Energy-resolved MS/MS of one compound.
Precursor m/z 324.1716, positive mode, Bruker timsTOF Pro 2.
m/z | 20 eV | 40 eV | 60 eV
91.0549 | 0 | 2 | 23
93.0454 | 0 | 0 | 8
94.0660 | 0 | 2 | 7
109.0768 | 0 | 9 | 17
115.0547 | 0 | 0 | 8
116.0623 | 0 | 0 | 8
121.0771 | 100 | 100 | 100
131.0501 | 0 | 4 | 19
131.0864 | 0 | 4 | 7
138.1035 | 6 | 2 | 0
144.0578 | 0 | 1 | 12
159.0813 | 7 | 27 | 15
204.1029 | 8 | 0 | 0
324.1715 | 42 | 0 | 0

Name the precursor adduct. [M+H]+
Fragment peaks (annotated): 159.0813 C11H11O+; 144.0578 C8H6N3+; 131.0501 C9H7O+; 121.0771 C7H9N2+; 109.0768 C6H9N2+; 91.0549 C7H7+
Best-fit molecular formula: C19H21N3O2
Which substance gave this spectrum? 2-(2-ethyl-1-benzofuran-3-yl)-N-[2-(5-methylpyrimidin-2-yl)ethyl]acetamide
Proposed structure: c1(CC)oc2ccccc2c1CC(=O)NCCc1ncc(C)cn1
